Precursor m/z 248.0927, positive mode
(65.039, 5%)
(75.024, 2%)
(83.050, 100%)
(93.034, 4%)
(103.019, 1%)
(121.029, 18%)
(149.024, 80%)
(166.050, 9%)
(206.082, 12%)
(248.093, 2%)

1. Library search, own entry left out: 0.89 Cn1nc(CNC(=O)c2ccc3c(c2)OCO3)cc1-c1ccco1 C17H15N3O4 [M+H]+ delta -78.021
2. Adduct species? [M+H-NH3]+
3. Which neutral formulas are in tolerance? C14H12N6 (-1.4 ppm), C13H16N2O4 (+3.7 ppm), C8H16F4N2O3 (+8.6 ppm), C10H20N2O4S (-9.1 ppm); 17 CHNOPSFCl formulas within 10 ppm
4. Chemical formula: C13H16N2O4
5. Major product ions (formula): 149.024 C8H5O3+; 121.029 C7H5O2+; 83.050 C5H7O+
6. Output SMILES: CC(C)(CC(N)=O)NC(=O)c1ccc(C(=O)O)cc1
7. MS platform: Bruker timsTOF Pro 2
8. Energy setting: stepped 20/40/60 eV
9. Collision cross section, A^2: 163.2
